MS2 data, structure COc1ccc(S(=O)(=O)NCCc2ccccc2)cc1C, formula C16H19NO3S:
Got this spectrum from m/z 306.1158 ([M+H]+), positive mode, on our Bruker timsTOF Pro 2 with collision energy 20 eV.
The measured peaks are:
    mass=91.054;height=5 <C7H7+>
    mass=105.070;height=71 <C8H9+>
    mass=120.081;height=6 <C8H10N+>
    mass=121.065;height=23 <C8H9O+>
    mass=137.060;height=13
    mass=185.028;height=100 <C8H9O3S+>
    mass=187.024;height=6
